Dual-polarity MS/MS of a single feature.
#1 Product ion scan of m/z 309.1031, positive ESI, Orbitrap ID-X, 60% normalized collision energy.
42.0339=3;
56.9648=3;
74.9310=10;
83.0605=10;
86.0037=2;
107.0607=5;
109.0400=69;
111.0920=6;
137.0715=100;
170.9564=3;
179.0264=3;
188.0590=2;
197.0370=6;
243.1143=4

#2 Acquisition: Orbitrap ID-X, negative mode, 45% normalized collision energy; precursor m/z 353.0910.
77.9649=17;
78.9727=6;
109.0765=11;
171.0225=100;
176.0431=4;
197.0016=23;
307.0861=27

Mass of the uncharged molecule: 308.0958 from 309.1031 as [M+H]+, 308.0928 from 353.0910 as [M+HCOO]-.
Which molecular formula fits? C13H16N4O3S. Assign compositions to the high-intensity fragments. from the [M+HCOO]- precursor, 307.0861 C13H15N4O3S-; 197.0016 C7H5N2O3S-; 171.0225 C6H7N2O2S-; 109.0765 C6H9N2-; 77.9649 NO2S-. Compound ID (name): 1-ethyl-5-methyl-N-(4-sulfamoylphenyl)-1H-pyrazole-4-carboxamide. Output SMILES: CCn1ncc(C(=O)Nc2ccc(S(N)(=O)=O)cc2)c1C.
